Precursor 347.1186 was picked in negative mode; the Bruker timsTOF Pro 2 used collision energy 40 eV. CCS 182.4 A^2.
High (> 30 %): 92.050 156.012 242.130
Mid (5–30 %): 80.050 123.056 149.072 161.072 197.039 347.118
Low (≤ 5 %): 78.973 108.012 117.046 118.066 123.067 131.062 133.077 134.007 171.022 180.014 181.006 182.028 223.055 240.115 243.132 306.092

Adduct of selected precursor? [M-H]-. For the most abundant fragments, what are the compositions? 242.130 C14H16N3O-, 197.039 C8H9N2O2S-, 161.072 C9H9N2O-, 156.012 C6H6NO2S-, 149.072 C8H9N2O-, 123.056 C6H7N2O-, 92.050 C6H6N-, 80.050 C5H6N-. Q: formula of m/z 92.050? C6H6N-. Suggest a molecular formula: C16H20N4O3S. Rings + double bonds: 9. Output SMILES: Cn1cccc1C(=O)N1CCN(c2ccccc2S(N)(=O)=O)CC1.
